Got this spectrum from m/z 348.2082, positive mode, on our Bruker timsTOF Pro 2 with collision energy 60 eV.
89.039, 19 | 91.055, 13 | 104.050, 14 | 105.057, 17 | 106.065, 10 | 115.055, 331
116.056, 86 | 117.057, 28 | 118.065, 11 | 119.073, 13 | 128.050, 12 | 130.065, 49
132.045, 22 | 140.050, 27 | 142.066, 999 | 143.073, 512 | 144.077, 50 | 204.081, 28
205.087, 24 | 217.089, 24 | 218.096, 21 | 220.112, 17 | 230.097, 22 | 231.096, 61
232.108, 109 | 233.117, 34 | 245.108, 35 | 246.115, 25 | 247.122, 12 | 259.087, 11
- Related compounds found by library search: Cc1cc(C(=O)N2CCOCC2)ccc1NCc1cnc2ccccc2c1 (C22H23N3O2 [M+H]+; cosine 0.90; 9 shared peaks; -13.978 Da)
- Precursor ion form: [M+H]+
- Exact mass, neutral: 347.1998
- Identify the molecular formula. C22H25N3O
- Precursor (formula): C22H26N3O+
- Groups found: amide; aniline nitrogen; benzene ring; pyridine
- Any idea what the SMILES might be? Cc1ccc(NCc2cnc3ccccc3c2)cc1C(=O)N(C)C(C)C
